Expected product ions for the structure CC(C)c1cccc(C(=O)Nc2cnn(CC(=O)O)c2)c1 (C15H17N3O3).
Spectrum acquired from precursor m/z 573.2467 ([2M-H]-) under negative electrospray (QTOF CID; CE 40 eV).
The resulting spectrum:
286.120:100[C15H16N3O3-] 242.130:98[C14H16N3O-] 215.118:9 162.091:28[C10H12NO-] 119.048:3
